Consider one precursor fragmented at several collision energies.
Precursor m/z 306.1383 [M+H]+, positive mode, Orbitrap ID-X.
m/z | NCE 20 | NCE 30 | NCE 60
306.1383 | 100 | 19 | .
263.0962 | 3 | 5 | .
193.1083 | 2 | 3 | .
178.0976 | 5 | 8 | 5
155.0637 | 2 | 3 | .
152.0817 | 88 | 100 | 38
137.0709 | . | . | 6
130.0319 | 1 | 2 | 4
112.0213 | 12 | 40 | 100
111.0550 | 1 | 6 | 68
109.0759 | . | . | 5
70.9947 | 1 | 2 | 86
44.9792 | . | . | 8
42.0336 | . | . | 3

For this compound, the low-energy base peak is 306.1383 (C14H20N5OS+) and the high-energy base peak is 112.0213 (C5H6NS+).
fragments	152.0817 C7H10N3O+, 112.0213 C5H6NS+, 111.0550 C5H7N2O+
formula	C14H19N5OS
name	4-methoxy-6-{4-[(2-methyl-1,3-thiazol-4-yl)methyl]piperazin-1-yl}pyrimidine
smiles	COc1cc(N2CCN(Cc3csc(C)n3)CC2)ncn1
